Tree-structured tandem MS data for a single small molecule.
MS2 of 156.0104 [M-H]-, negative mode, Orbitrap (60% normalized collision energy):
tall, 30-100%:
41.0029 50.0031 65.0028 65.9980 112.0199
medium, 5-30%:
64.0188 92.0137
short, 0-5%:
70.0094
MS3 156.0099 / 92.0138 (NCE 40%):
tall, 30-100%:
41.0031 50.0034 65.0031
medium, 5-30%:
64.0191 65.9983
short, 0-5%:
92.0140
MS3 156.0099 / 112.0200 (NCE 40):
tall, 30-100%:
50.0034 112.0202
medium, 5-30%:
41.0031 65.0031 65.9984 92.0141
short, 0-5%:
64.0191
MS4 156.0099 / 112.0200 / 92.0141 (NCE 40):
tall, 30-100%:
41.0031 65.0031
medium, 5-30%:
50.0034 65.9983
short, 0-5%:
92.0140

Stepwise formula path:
C6H3FNO3-, minus CHFO2 gives C5H2NO-
C6H3FNO3-, minus CO2 gives C5H3FNO-, minus FH gives C5H2NO-
Proposed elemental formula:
C6H4FNO3
SMILES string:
O=C(O)c1c[nH]cc(F)c1=O
